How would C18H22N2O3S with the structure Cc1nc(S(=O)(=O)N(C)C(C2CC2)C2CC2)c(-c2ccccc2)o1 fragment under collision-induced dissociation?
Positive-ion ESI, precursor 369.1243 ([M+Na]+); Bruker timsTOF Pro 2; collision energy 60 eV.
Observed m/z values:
MZ height ion
65.0388 28 C5H5+
67.0540 100 C5H7+
77.0373 27
77.0436 13
79.0523 20
91.0529 16
91.0551 41 C7H7+
95.0848 35 C7H11+
CCS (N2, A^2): 188.5
